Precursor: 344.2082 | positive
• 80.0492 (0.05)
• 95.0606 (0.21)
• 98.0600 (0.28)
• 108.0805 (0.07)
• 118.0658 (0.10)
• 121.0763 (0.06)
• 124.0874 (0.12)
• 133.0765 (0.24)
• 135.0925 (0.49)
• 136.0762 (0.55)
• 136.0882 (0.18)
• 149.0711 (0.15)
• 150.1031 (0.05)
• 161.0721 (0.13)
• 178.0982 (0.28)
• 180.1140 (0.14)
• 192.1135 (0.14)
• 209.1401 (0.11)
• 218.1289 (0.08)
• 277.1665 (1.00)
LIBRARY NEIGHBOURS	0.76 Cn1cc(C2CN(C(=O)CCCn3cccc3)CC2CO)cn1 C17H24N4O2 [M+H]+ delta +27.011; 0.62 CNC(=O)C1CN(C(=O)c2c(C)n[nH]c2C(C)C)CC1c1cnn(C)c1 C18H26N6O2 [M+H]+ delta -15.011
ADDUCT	[M+H]+
CANDIDATE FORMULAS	C18H25N5O2 (+0.3 ppm), C10H27ClFN9O (-0.6 ppm), C17H29NO6 (+4.2 ppm), C16H30N3O3P (-4.5 ppm), C15H31F2NO3S (+4.8 ppm); 27 CHNOPSFCl formulas within 10 ppm
FORMULA	C18H25N5O2
SMILES	CNC(=O)C1CN(C(=O)CCCn2cccc2)CC1c1cnn(C)c1
INSTRUMENT	Bruker timsTOF Pro 2
COLLISION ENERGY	40 eV
CCS	183.4
